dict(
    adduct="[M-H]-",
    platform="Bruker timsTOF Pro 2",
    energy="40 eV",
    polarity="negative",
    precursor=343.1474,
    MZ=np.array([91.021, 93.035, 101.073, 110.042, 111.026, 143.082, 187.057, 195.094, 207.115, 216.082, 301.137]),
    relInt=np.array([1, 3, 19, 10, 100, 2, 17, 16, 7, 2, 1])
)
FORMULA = C19H21FN2O3
GROUPS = amide, benzene ring, aryl fluoride
NAME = 2-acetamido-N-{[2-(2-fluorophenoxy)phenyl]methyl}-2-methylpropanamide
SMILES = CC(=O)NC(C)(C)C(=O)NCc1ccccc1Oc1ccccc1F
